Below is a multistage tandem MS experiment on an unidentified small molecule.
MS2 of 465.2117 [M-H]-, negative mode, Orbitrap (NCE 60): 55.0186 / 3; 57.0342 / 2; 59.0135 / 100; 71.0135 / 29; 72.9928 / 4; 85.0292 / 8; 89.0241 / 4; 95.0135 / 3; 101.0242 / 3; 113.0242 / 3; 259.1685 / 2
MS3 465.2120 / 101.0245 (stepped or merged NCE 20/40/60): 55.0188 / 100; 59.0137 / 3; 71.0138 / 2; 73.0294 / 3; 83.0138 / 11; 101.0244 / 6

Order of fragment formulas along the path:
C24H33O9-, minus C20H28O6 gives C4H5O3-
Q: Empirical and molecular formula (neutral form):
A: C24H34O9
Q: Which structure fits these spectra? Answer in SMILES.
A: CC(C)=CCc1cc(OC2OC(CO)C(O)C(O)C2O)cc(CC=C(C)C)c1C(O)C(=O)O
